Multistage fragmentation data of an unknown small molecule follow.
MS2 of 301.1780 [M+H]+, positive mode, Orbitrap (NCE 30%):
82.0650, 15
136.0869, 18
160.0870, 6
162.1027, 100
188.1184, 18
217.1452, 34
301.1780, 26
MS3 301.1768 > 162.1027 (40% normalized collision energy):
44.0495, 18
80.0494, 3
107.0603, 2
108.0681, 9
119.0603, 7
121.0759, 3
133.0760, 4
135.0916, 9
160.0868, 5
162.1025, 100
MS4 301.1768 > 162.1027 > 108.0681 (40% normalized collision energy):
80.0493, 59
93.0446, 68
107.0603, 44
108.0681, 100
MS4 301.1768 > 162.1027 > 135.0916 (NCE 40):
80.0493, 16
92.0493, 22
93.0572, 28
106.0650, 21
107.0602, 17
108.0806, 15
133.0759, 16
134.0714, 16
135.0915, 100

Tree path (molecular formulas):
C15H21N6O+ -(C6H9N3O)-> C9H12N3+ -(C3H4N)-> C6H8N2+
C15H21N6O+ -(C6H9N3O)-> C9H12N3+ -(CHN)-> C8H11N2+
{"formula": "C15H20N6O", "smiles": "Cc1nc(CN2CCN(c3ccc(C4CC4)nn3)CC2)no1"}
